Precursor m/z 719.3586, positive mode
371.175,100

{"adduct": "[2M+Na]+", "formula": "C19H25FN2O3", "precursor_ion": "C38H50F2N4NaO6+", "instrument": "Bruker timsTOF Pro 2", "collision_energy": "20 eV", "ccs": "282.2"}
